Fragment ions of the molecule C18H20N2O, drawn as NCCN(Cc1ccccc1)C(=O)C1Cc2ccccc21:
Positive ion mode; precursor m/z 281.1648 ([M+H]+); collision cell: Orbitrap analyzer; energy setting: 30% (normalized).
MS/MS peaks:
91.0539 (58%)(C7H7+)  103.0539 (19%)(C8H7+)  105.0696 (3%)(C8H9+)  129.0697 (9%)  131.0490 (23%)(C9H7O+)
134.0962 (34%)(C9H12N+)  144.0807 (15%)(C10H10N+)  146.0963 (8%)(C10H12N+)  148.0756 (34%)(C9H10NO+)  156.0806 (3%)(C11H10N+)
174.0914 (100%)(C11H12NO+)  263.1548 (2%)(C18H19N2+)
